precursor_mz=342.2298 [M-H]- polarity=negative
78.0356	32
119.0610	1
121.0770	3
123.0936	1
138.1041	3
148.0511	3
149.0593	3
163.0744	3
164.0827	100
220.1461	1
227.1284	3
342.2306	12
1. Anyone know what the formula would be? C19H29N5O
2. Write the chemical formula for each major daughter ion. 164.0827 C8H10N3O-, 163.0744 C8H9N3O-, 149.0593 C7H7N3O-, 148.0511 C7H6N3O-, 78.0356 C5H4N-
3. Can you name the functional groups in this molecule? urea, pyridine, pyrazole
4. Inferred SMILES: c1(CN(C)C(=O)Nc2cc(C(C)(C)C)nn2C(C)(C)C)ccncc1
5. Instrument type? Bruker timsTOF Pro 2
6. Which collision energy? 40 eV
7. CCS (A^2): 194.9
